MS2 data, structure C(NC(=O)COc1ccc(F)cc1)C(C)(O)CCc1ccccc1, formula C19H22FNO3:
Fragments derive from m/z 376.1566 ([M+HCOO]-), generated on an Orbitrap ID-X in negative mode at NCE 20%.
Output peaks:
• 44.9977, 56
• 75.0082, 100
• 330.1515, 43 C19H21FNO3-
